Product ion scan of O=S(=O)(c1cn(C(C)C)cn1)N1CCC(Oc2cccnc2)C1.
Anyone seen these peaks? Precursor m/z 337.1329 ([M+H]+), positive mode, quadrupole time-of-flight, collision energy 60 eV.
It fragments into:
96.046 (100) "C5H6NO+"
130.992 (31) "C3H3N2O2S+"
87.002 (10) "C2H3N2S+"
114.997 (8) "C3H3N2OS+"
109.077 (7) "C6H9N2+"
68.051 (7) "C4H6N+"
99.002 (6)
Ion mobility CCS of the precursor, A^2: 175.2
